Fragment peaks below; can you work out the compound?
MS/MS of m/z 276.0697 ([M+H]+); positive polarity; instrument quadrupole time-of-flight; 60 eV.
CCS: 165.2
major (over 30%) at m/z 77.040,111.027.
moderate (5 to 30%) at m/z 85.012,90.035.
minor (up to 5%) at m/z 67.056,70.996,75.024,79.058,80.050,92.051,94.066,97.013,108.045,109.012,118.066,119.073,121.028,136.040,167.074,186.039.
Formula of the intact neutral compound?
C14H13NO3S
What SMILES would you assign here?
O=C(Nc1cccc(C(=O)O)c1)C(C)c1ccsc1
Which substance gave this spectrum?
3-[2-(thiophen-3-yl)propanamido]benzoic acid
